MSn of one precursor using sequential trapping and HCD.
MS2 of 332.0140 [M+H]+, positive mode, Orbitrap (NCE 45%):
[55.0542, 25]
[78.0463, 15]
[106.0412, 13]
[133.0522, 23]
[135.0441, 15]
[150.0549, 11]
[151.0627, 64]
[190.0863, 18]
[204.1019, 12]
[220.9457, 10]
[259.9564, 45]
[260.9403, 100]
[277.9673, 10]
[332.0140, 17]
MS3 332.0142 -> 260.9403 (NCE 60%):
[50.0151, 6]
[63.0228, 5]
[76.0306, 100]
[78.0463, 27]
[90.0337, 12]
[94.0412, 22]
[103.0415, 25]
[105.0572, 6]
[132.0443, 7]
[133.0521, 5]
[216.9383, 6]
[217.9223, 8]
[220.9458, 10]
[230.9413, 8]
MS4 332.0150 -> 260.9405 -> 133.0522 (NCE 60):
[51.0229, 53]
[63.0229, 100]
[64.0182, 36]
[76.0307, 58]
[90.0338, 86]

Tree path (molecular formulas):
C12H15INO2+ -(C4H9N)-> C8H6IO2+
Q: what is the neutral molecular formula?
C12H14INO2
SMILES:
COc1cccc(C2=NC(C)(C)CO2)c1I
